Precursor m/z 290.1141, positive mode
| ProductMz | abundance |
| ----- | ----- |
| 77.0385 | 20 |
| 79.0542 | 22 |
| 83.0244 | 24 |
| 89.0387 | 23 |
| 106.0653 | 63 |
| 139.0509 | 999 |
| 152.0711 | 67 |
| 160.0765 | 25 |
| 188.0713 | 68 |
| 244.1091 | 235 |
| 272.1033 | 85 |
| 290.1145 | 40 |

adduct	[M+H]+
formula	C14H15N3O4
precursor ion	C14H16N3O4+
fragments	272.1033 C14H14N3O3+, 244.1091 C13H14N3O2+, 188.0713 C11H10NO2+, 152.0711 C8H10NO2+, 139.0509 C6H7N2O2+
diagnostic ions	77.0385 = phenyl
smiles	Cc1noc(CCC(=O)Nc2cccc(CC(=O)O)c2)n1
instrument	Bruker timsTOF Pro 2
collision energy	20/40/60 eV combined
ccs	166.6
